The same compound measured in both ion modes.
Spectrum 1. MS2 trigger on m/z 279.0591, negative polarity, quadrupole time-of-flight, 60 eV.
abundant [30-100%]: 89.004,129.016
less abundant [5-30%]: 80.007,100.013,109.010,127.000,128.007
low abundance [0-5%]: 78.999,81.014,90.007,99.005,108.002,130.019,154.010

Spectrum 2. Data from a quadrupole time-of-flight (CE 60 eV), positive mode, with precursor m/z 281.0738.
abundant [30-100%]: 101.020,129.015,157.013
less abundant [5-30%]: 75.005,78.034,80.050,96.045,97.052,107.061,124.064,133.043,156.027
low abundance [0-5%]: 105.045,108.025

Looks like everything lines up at 280.0664 from 279.0591 as [M-H]-; 280.0665 from 281.0738 as [M+H]+ neutral.
FORMULA	C13H10F2N2O3
FRAGMENTS	from the [M+H]+ precursor, 156.027 C7H4F2NO+; 129.015 C6H3F2O+; 107.061 C6H7N2+; 101.020 C5H3F2+; 78.034 C5H4N+
SMILES	Cc1cc(NC(=O)c2cc(F)c(O)c(F)c2)c[nH]c1=O
